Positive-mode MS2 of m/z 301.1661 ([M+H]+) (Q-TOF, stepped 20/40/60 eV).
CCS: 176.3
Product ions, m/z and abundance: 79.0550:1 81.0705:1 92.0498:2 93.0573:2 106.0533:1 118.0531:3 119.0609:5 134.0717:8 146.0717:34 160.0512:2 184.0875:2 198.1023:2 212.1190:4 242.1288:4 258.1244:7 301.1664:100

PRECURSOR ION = C16H21N4O2+
FRAGMENTS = 258.1244 C14H16N3O2+, 212.1190 C13H14N3+, 146.0717 C8H8N3+, 134.0717 C7H8N3+, 119.0609 C7H7N2+
FORMULA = C16H20N4O2
RDBE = 9
GROUPS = amide; nitrile; pyridine; pyrrolidine
SMILES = CNC(=O)C12CCOCC1CN(c1cc(C)ncc1C#N)C2
